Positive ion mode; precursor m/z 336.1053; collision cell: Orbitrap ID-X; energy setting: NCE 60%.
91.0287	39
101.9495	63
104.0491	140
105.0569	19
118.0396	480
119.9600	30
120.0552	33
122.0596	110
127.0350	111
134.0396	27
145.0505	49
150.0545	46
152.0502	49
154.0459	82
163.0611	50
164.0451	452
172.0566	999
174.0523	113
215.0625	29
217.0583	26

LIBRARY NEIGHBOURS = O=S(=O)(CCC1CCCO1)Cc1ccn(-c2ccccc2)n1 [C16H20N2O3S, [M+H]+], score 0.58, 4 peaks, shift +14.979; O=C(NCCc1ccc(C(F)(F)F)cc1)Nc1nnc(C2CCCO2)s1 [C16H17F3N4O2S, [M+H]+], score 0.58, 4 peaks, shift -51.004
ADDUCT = [M+H]+
FORMULA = C15H12F3N5O
SMILES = CC(NC(=O)c1ccnc2ccnn12)c1ccc(C(F)(F)F)nc1
